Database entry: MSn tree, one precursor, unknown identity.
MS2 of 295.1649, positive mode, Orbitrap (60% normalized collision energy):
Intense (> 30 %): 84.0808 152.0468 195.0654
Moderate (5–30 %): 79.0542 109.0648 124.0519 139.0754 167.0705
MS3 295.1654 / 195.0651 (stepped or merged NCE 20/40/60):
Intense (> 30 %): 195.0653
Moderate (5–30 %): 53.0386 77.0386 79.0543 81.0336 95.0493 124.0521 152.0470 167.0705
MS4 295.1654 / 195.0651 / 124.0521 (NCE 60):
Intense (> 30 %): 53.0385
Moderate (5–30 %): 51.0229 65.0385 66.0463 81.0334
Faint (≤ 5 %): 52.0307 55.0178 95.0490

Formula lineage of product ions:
C15H23N2O4+, minus C5H12N2 gives C10H11O4+, minus C3H3O2 gives C7H8O2+
- Which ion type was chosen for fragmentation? [M+H]+
- Which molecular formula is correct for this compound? C15H22N2O4
- Give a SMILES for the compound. COc1cc(C(=O)NC2CCCNC2)cc(OC)c1OC
- Name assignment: troxipide
